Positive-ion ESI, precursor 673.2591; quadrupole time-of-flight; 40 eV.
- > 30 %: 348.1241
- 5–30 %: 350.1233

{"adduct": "[2M+Na]+", "formula": "C16H23NO4S", "fragments": "348.1241 C16H23NNaO4S+"}
